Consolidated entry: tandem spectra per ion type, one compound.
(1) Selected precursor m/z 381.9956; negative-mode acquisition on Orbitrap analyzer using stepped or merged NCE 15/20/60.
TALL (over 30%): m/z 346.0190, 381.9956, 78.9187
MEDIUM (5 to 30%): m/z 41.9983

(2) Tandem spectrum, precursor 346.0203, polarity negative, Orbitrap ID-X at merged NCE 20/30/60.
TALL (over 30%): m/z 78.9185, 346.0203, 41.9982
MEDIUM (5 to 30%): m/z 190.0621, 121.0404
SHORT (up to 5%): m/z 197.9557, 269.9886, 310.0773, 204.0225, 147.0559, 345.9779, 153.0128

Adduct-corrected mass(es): 347.0262 from 381.9956 as [M+Cl]-; 347.0276 from 346.0203 as [M-H]-.
formula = C15H14BrN3O2
fragments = from the [M-H]- precursor, 197.9557 C7H5BrNO-, 190.0621 C9H8N3O2-, 121.0404 C6H5N2O-, 78.9185 Br-, 41.9982 CNO-
smiles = C(CNC(=O)c1ccncc1)NC(=O)c1ccccc1Br
